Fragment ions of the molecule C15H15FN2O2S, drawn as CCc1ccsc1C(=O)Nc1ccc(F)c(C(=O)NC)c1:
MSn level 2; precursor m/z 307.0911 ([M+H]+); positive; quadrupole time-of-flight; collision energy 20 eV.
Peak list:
BIG PEAKS (>30%): 139.022, 276.049 [C14H11FNO2S+], 307.091 [C15H16FN2O2S+]
MID-SIZE PEAKS (5-30%): 113.042 [C6H9S+], 195.057 [C9H8FN2O2+], 278.047
